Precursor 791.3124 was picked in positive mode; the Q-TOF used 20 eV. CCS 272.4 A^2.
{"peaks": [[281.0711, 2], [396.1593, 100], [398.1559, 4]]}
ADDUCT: [2M+H]+
NEUTRAL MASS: 395.1513
FORMULA: C21H22ClN5O
RDBE: 13
SMILES: Cc1ccncc1CC(=O)Nc1ccc(Cl)c(-c2nnc3n2CCCCC3)c1
